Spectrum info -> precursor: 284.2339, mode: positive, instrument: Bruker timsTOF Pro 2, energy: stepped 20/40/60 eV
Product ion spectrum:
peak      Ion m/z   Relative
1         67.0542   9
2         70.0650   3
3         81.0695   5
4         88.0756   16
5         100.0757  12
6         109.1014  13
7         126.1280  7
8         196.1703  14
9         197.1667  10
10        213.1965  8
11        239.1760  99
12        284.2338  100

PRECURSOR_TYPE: [M+H]+. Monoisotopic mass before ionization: 283.2260. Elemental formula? C15H29N3O2. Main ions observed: 239.1760 C13H23N2O2+, 196.1703 C12H22NO+, 109.1014 C8H13+, 100.0757 C5H10NO+, 88.0756 C4H10NO+. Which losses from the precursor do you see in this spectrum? C2H7N (dimethylamine or ethylamine) to 239.1760. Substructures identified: tertiary amine, urea, morpholine. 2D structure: CCNC(=O)NCC1(CN2CCOCC2)CCCCC1.
